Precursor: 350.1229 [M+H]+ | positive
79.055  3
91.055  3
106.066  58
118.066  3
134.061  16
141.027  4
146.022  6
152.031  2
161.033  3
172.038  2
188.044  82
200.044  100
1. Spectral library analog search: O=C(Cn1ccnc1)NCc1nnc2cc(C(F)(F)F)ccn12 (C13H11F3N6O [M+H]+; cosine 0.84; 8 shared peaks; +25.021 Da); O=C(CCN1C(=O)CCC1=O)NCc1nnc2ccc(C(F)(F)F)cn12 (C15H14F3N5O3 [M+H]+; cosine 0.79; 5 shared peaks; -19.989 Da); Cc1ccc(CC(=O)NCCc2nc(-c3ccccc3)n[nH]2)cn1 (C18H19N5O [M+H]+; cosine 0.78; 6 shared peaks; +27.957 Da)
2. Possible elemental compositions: C15H21F2NO4S (-0.9 ppm), C16H14F3N5O (+1.7 ppm), C10H24NO10P (+5.3 ppm), C8H24ClN7O2S2 (+10.0 ppm); 79 CHNOPSFCl formulas within 10 ppm
3. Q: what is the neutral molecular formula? C16H14F3N5O
4. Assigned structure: NC(=O)C(NCc1nnc2ccc(C(F)(F)F)cn12)c1ccccc1
5. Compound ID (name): 2-phenyl-2-({[6-(trifluoromethyl)-[1,2,4]triazolo[4,3-a]pyridin-3-yl]methyl}amino)acetamide
6. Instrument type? Bruker timsTOF Pro 2
7. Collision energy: 40 eV
8. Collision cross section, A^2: 175.3
